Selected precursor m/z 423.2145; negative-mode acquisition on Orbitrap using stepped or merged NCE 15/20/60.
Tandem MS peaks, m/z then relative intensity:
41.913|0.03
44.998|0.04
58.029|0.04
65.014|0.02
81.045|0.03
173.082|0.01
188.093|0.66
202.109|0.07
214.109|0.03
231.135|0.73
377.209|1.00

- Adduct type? [M+HCOO]-
- What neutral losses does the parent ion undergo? CH2O2 (formic acid from the adduct) to 377.209
- Suggest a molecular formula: C21H26N6O
- SMILES: Cc1nc(NCCNC(=O)CCCc2ccccc2)cc(-n2ccnc2C)n1
